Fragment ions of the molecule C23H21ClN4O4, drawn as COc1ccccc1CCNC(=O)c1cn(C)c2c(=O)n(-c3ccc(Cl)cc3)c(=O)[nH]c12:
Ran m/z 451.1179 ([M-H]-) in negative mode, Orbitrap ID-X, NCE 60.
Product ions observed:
+++ (30-100%): 121.040 136.051 149.023 164.046 274.039 283.096
++ (5-30%): 41.998 106.017 106.042 119.050 135.056 138.067 148.015 298.120 304.014 317.044
